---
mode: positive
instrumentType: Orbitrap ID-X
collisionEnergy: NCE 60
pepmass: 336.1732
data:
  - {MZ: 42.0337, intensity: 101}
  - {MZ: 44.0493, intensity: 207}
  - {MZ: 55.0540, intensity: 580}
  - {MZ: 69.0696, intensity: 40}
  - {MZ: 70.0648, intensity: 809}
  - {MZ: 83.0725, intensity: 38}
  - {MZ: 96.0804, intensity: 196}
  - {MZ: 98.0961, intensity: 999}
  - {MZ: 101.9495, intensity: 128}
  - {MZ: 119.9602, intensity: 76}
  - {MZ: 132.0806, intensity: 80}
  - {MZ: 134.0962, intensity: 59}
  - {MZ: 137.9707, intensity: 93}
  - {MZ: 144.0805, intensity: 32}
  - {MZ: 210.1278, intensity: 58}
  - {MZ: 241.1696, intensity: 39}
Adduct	[M+H]+
Formula	C17H25N3O2S
Precursor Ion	C17H26N3O2S+
Fragments	98.0961 C6H12N+, 70.0648 C4H8N+, 55.0540 C4H7+
Smiles	CNS(=O)(=O)CCc1ccc2[nH]cc(C3CCN(C)CC3)c2c1
Name	naratriptan
